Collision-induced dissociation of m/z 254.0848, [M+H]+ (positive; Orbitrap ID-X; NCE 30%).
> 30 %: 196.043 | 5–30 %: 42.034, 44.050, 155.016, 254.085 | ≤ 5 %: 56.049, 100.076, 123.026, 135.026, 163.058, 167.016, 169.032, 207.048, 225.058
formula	C12H15NO3S
smiles	O=C(O)c1cc2c(s1)C1(CCNCC1)OCC2
